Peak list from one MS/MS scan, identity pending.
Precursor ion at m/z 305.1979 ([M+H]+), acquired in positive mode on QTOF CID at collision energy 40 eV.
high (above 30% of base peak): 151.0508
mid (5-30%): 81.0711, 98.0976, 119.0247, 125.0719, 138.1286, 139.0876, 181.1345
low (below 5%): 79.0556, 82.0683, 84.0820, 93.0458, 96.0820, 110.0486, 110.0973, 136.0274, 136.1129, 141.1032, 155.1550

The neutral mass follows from [M+H]+ as 305.1979 - 1.0073 = 304.1906 Da.
Tolerance 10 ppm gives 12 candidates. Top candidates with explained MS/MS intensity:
C13H25FN4O3 -1.5 ppm, 43%
C16H24N4O2 +2.3 ppm, 94%
C11H25ClN8 +5.1 ppm, 69%
C9H21FN10O +7.4 ppm, 45%
C11H25ClN8 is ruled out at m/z 125.0719, a fragment that C16H24N4O2 explains as C6H9N2O+.
Most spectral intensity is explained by C16H24N4O2; it sits at +2.3 ppm with RDBE 7.
Diagnostic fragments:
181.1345 C10H17N2O+, loss of C6H8N2O
151.0508 C7H7N2O2+, loss of C9H18N2
138.1286 C9H16N+, loss of C7H9N3O2
125.0719 C6H9N2O+, loss of C10H16N2O
119.0247 C6H3N2O+, loss of C10H22N2O
98.0976 C6H12N+, loss of C10H13N3O2
81.0711 C6H9+, loss of C10H16N4O2
Explained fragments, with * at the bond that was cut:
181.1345 *C(=O)NCC1CCCCN1C1CC1
151.0508 *C(=O)Nc1ccnc(OC)c1
138.1286 *CC1CCCCN1C1CC1
125.0719 *Nc1ccnc(OC)c1
Compound: COc1cc(NC(=O)NCC2CCCCN2C2CC2)ccn1; Formula: C16H24N4O2
